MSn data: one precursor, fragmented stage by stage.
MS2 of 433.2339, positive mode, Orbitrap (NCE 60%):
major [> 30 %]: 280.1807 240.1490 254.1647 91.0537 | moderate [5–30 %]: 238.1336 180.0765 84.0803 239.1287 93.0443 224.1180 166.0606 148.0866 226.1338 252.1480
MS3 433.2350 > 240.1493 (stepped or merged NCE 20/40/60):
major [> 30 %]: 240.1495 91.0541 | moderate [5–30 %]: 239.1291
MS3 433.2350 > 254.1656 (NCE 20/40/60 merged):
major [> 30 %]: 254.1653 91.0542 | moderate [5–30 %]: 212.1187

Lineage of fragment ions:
C24H29N6O2+ -(C9H11N3O2)-> C15H18N3+
C24H29N6O2+ -(C8H9N3O2)-> C16H20N3+
adduct: [M+H]+
formula: C24H28N6O2
smiles: COC(=O)c1cnc(N2CCN(c3nnc(Cc4ccccc4)c(C)c3C)CC2C)cn1
